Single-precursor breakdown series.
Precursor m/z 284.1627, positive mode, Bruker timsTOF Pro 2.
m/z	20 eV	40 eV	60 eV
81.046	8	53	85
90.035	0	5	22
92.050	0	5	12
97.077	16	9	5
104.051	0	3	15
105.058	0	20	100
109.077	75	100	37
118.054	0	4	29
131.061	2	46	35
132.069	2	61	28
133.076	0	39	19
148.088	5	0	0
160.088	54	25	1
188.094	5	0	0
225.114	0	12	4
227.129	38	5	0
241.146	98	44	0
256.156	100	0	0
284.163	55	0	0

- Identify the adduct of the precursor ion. [M+H]+
- Peak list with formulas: 109.077 C6H9N2+, 105.058 C7H7N+, 104.051 C7H6N+, 97.077 C5H9N2+, 92.050 C6H6N+, 90.035 C6H4N+, 81.046 C4H5N2+
- Molecular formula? C14H17N7
- What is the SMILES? CCn1cc(CNc2cccc(-c3nnnn3C)c2)cn1
